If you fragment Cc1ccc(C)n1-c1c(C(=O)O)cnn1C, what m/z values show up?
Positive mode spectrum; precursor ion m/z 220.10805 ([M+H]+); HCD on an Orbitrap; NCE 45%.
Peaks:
81.04426 / 296
82.02829 / 599
93.04434 / 369
146.09615 / 365
160.08673 / 169
174.10249 / 508
202.09735 / 447
220.10802 / 999
